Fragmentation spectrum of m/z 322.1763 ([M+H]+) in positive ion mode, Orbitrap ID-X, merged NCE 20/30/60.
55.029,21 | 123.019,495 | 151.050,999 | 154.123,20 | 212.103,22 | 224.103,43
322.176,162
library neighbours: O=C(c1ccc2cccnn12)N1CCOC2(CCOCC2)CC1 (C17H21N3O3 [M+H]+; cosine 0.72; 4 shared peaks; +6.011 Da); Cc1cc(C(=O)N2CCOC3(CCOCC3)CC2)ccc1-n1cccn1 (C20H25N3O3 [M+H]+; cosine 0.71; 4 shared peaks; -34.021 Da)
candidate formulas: C16H23N3O4 (+0.5 ppm), C13H24FN3O5 (-3.0 ppm), C9H20F5N7 (-3.1 ppm); 13 CHNOPSFCl formulas within 5 ppm
formula: C16H23N3O4
precursor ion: C16H24N3O4+
smiles: O=C(c1cnn2c1OCCC2)N1CCOC2(CCOCC2)CC1
